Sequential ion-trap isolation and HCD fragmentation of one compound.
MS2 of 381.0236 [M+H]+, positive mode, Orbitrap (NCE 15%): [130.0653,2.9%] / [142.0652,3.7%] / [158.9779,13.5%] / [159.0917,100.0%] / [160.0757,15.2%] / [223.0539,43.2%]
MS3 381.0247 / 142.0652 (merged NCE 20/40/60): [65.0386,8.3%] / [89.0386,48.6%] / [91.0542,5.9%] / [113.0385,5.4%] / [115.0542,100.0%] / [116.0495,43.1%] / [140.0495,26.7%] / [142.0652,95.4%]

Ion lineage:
C15H14ClN4O2S2+, minus C5H6ClN3O2S2 gives C10H8N+
{"formula": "C15H13ClN4O2S2", "smiles": "NCCc1cn(S(=O)(=O)c2c(Cl)nc3sccn23)c2ccccc12"}
